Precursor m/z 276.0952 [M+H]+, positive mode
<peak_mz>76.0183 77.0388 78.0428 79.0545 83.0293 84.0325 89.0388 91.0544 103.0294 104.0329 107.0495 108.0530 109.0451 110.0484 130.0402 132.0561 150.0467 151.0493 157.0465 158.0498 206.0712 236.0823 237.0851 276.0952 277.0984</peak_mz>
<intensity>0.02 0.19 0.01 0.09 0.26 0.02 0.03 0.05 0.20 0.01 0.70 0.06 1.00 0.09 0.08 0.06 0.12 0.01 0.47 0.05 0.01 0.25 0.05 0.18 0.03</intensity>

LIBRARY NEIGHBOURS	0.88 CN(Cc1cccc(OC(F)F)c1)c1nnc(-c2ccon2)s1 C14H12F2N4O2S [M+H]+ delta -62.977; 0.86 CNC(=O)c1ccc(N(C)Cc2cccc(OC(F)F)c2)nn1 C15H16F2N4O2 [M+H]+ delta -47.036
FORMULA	C14H11F2N3O
SMILES	O(c1ccccc1CNc1ccc(C#N)cn1)C(F)F
INSTRUMENT	Bruker timsTOF Pro 2
COLLISION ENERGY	stepped 20/40/60 eV
CCS	159.9
